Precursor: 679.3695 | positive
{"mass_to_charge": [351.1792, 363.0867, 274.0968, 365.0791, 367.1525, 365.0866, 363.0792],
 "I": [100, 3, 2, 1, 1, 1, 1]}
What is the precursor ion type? [2M+Na]+. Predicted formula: C18H24N4O2. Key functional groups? amide; lactam; benzene ring; imidazole. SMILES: CCC(C(=O)NCc1nc2cccc(C)c2n1C)N1CCCC1=O. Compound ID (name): N-[(1,7-dimethyl-1H-1,3-benzodiazol-2-yl)methyl]-2-(2-oxopyrrolidin-1-yl)butanamide. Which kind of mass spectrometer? Bruker timsTOF Pro 2. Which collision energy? 20 eV. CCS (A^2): 252.0.
